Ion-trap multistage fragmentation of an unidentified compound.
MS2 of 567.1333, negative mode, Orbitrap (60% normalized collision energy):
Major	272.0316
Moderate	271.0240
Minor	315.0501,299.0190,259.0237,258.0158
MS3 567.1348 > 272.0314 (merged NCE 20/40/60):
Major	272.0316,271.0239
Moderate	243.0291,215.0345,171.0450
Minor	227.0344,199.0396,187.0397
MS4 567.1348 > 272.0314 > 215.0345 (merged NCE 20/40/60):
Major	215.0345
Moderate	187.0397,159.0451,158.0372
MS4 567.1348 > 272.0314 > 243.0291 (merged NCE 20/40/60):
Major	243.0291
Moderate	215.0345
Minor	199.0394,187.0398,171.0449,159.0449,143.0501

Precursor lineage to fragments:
C25H27O15- -(C11H19O9)-> C14H8O6- -(C2HO2)-> C12H7O4-
C25H27O15- -(C11H19O9)-> C14H8O6- -(CHO)-> C13H7O5-
Note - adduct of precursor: [M-H]-. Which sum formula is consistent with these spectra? C25H28O15. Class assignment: Organoheterocyclic compounds > Benzopyrans > 1-benzopyrans. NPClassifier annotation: Shikimates and Phenylpropanoids; Xanthones. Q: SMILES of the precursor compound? COc1cc2c(=O)c3c(O)c(C4OC(COC5OCC(O)(CO)C5O)C(O)C(O)C4O)c(O)cc3oc2cc1O. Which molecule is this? Polygalaxanthone III. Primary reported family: Polygalaceae.
